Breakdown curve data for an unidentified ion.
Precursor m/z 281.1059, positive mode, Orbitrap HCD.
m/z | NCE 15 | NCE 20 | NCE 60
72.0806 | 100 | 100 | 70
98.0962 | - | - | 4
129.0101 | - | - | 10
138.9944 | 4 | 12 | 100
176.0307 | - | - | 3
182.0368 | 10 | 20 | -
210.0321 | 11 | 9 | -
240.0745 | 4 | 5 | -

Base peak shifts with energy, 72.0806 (C4H10N+) first, then 138.9944 (C7H4ClO+) at the top of the ramp.
Question: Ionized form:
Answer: [M+H]+
Question: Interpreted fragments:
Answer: 210.0321 C10H9ClNO2+; 182.0368 C9H9ClNO+; 138.9944 C7H4ClO+; 72.0806 C4H10N+
Question: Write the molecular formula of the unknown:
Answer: C14H17ClN2O2
Question: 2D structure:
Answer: CC(NC(=O)c1ccc(Cl)cc1)C(=O)N1CCCC1
